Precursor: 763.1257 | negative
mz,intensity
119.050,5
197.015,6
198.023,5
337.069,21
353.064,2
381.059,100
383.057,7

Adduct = [2M-H]-
Formula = C16H18N2O5S2
Fragments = 198.023 C8H8NO3S-; 119.050 C8H7O-
Smiles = C(C)C(C)(NS(=O)(=O)c1ccc2c(c1)CC(C(=O)O)O2)c1nccs1
Instrument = Bruker timsTOF Pro 2
Collision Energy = stepped 20/40/60 eV
Ccs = 254.2
